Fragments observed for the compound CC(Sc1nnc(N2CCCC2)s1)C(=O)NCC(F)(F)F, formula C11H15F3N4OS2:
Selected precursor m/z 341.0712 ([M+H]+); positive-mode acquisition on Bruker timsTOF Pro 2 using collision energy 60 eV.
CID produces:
MAJOR (30-100%):
97.0767 106.0105 [C3H2F2NO+] 114.0379
MODERATE (5-30%):
70.0656 [C4H8N+] 71.9907 [C2H2NS+] 96.0564 96.0686 98.0606 100.0094 101.0173 102.0377 [C4H8NS+] 106.0470 [C4H6F2N+] 126.0532 [C4H7F3N+] 158.9923 187.0241 188.0319
Collision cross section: 172.5
